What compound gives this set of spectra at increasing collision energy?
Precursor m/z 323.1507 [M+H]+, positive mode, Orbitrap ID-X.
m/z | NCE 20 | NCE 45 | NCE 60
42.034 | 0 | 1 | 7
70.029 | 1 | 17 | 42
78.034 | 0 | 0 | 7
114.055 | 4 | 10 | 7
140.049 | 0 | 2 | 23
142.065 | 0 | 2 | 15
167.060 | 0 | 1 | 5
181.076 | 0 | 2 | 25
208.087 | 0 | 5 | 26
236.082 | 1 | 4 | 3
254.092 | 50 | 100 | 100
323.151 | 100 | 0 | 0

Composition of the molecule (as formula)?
C18H18N4O2
SMILES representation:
Cc1cc(-c2ccccc2)nc2cc(C(=O)N3CCOCC3)nn12
